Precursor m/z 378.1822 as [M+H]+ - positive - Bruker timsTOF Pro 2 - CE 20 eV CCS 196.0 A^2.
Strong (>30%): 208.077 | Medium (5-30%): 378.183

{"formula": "C22H23N3O3", "smiles": "O=C(CCCNC(=O)C1CC1)NC(c1cccnc1)c1cc2ccccc2o1", "name": "N-[(1-benzofuran-2-yl)(pyridin-3-yl)methyl]-4-(cyclopropylformamido)butanamide"}
